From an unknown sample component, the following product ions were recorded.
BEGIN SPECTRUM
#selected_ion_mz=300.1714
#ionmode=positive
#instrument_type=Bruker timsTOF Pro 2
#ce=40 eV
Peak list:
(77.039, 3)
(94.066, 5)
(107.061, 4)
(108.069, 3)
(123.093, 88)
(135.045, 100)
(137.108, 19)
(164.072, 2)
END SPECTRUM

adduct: [M+H]+
formula: C17H21N3O2
groups: tertiary amine, benzene ring, pyridine
smiles: CN(Cc1ccc2c(c1)OCO2)Cc1cnccc1N(C)C
